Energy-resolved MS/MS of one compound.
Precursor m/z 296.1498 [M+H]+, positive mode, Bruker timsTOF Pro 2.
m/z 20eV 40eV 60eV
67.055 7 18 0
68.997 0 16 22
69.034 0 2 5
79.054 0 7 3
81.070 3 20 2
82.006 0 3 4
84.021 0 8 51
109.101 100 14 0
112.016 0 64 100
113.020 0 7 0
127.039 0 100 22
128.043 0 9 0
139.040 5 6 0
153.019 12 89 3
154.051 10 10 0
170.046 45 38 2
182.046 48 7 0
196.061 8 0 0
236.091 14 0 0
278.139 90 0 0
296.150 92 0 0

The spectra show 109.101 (C8H13+) as the strongest signal at low energy, with 112.016 (C5H4O3+) taking its place at high energy.
Question: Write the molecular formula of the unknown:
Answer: C15H21NO5
Question: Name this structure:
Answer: N-[(2,6-dimethyloxan-4-yl)methyl]-5-methoxy-4-oxo-4H-pyran-2-carboxamide
Question: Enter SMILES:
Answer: COc1coc(C(=O)NCC2CC(C)OC(C)C2)cc1=O
